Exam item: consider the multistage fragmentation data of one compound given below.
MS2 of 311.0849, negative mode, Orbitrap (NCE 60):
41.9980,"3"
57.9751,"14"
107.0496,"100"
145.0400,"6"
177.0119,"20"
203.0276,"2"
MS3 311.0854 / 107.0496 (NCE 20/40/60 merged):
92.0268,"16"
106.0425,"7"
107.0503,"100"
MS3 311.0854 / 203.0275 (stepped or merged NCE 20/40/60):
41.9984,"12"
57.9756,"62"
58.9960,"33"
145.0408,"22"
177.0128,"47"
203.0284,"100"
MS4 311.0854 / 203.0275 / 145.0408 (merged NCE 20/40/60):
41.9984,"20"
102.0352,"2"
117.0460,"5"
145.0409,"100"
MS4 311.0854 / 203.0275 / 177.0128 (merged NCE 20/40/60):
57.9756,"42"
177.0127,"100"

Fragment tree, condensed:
C17H15N2O2S-, minus C10H8N2OS gives C7H7O-
C17H15N2O2S-, minus C7H8O gives C10H7N2OS-, minus C2H2S gives C8H5N2O-
C17H15N2O2S-, minus C7H8O gives C10H7N2OS-, minus C2H2 gives C8H5N2OS-
{"adduct": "[M-H]-", "formula": "C17H16N2O2S", "smiles": "Cc1cccc(OCCSc2nc(=O)c3ccccc3[nH]2)c1"}
